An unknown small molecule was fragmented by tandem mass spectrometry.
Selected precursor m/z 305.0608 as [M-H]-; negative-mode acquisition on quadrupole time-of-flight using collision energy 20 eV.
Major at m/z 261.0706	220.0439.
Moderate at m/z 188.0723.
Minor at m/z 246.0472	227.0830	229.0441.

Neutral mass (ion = [M-H]-): 305.0608 + 1.0073 = 306.0681 Da.
10 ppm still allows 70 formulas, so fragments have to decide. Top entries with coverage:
C7H20ClN4O3PS -0.5 ppm, 98%
C8H13F3N2O7 +1.9 ppm, 93%
C14H14N2O4S +2.1 ppm, 100%
C9H21Cl2N2O3P +4.5 ppm, 98%
C9H15ClN6O2S +4.9 ppm, 100%
Fragment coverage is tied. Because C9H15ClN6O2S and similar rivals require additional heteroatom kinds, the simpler C14H14N2O4S is chosen (+2.1 ppm; RDBE 9).
Main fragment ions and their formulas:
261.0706 C13H13N2O2S-, loss of carbon dioxide (CO2)
246.0472 C12H10N2O2S-, loss of C2H3O2
Substructure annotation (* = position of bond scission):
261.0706 *c1csc(CNC(=O)c2cccc(COC)c2)n1
246.0472 *OCc1cccc(C(=O)NCc2nc(*)cs2)c1
Conclusion: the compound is COCc1cccc(C(=O)NCc2nc(C(=O)O)cs2)c1, formula C14H14N2O4S.
Closely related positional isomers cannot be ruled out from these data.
